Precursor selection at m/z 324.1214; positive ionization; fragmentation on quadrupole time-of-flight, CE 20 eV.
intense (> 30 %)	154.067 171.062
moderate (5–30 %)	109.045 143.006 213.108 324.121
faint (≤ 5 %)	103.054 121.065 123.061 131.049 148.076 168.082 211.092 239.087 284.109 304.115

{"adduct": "[M+H]+", "formula": "C17H16F3NO2", "rdbe": "9", "smiles": "CC(NC(=O)Cc1cccc(F)c1)c1cccc(OC(F)F)c1", "name": "N-{1-[3-(difluoromethoxy)phenyl]ethyl}-2-(3-fluorophenyl)acetamide"}
